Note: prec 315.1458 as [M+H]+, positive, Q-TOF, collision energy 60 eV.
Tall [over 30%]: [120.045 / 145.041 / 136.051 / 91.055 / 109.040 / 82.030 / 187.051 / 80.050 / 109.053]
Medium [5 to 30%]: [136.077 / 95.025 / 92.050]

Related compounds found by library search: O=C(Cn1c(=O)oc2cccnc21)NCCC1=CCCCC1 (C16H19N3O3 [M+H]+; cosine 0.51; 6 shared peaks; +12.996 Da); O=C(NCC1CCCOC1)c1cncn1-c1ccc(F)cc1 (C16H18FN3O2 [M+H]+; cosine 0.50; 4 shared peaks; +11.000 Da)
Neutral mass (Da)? 314.1379
Possible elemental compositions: C16H18N4O3 (+2.0 ppm), C15H22O7 (+6.3 ppm), C10H23ClN4O5 (+9.0 ppm); 41 CHNOPSFCl formulas within 10 ppm
So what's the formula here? C16H18N4O3
Determine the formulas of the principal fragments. 145.041 C8H5N2O+; 136.051 C6H6N3O+; 120.045 C7H6NO+; 109.040 C5H5N2O+; 82.030 C4H4NO+
Top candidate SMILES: COc1cc(C(=O)N2CCN(c3ccccc3O)CC2)ncn1
